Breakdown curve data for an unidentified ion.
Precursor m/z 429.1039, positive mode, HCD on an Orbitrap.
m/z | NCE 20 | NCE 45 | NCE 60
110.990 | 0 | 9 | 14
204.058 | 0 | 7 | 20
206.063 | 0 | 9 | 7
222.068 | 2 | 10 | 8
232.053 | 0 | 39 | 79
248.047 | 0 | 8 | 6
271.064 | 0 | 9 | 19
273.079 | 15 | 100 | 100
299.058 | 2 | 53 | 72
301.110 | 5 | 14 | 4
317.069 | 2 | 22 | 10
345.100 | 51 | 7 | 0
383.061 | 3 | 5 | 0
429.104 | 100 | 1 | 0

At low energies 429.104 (C22H22ClN2O3S+) dominates the spectrum; 273.079 (C15H14ClN2O+) does so at high energies.
Adduct: [M+H]+
Fragments: 345.100 C18H18ClN2O3+; 317.069 C16H14ClN2O3+; 301.110 C17H18ClN2O+; 299.058 C16H12ClN2O2+; 273.079 C15H14ClN2O+; 271.064 C15H12ClN2O+; 232.053 C13H11ClNO+; 204.058 C12H11ClN+
Formula: C22H21ClN2O3S
Smiles: CCOC(=O)C1=C(N)N(c2ccc(Cl)cc2)C2=C(C(=O)CCC2)C1c1cccs1
